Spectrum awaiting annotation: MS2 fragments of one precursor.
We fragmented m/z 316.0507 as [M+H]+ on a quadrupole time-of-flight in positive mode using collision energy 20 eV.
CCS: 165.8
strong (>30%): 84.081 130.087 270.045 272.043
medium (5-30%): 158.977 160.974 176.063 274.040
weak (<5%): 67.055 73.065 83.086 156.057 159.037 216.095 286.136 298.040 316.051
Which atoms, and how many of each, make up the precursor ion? C14H16Cl2NO3+
Give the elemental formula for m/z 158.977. C7H5Cl2+
Assigned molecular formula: C14H15Cl2NO3
Rings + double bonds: 7
Identify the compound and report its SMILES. C(C(=O)NC1(C(=O)O)CCCC1)c1ccc(Cl)c(Cl)c1
